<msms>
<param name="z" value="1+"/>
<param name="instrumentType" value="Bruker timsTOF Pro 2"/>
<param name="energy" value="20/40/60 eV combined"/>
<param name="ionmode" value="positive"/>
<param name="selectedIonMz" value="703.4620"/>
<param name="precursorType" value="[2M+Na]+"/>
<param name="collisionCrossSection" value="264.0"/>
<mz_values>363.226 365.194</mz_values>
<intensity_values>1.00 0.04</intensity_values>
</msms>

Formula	C18H32N2O4
Rdbe	4
